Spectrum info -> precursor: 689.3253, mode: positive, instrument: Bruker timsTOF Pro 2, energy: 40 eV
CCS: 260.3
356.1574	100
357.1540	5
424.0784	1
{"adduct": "[2M+Na]+", "formula": "C17H23N3O4"}
